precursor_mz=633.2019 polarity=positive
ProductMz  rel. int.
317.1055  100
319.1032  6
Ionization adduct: [2M+H]+. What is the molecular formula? C17H17ClN2O2. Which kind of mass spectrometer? Bruker timsTOF Pro 2. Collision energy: 40 eV. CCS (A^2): 230.3.
